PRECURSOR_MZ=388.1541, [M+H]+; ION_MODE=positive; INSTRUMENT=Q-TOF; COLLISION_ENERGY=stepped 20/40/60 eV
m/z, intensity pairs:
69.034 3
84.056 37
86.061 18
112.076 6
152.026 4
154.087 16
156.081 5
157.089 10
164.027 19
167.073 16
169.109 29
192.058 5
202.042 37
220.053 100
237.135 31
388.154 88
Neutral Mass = 387.1462
Precursor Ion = C19H23ClN5O2+
Fragments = 220.053 C12H11ClNO+; 202.042 C12H9ClN+; 84.056 C3H6N3+
Formula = C19H22ClN5O2
Rdbe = 11
Groups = amide; benzene ring; indole; morpholine; aryl chloride
Smiles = Cn1ncnc1C1COCCN1C(=O)CCCn1ccc2cc(Cl)ccc21
Name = 4-(5-chloro-1H-indol-1-yl)-1-[3-(1-methyl-1H-1,2,4-triazol-5-yl)morpholin-4-yl]butan-1-one
